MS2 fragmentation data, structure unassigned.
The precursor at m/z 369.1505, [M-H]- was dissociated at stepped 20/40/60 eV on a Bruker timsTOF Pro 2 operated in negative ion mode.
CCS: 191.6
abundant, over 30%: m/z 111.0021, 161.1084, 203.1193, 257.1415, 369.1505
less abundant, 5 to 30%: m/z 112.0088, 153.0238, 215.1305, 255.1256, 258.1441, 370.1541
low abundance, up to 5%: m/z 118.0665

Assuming [M-H]-, what neutral mass results? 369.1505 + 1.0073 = 370.1578 Da.
The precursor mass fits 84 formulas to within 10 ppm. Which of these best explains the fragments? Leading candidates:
C10H24ClFN10S -0.2 ppm, 95%
C18H22N6OS +0.5 ppm, 94%
C16H24FN4O3P +2.1 ppm, 95%
C15H23FN6O2S -2.6 ppm, 96%
C16H27N4O2PS -3.9 ppm, 95%
Candidate C18H22N6OS preferred (+0.5 ppm, RDBE 11); candidates such as C15H23FN6O2S achieve the same coverage only with more heteroatom kinds.
MS2 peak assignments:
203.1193 C12H15N2O-, loss of C6H6N4S
161.1084 C10H13N2-, loss of C8H8N4OS
153.0238 C5H5N4S-, loss of C13H16N2O
118.0665 C8H8N-, loss of C10H13N5OS
Hence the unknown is Cc1cn2nc(NCCC(=O)N3CCN(c4ccccc4)CC3)sc2n1, corresponding to C18H22N6OS.
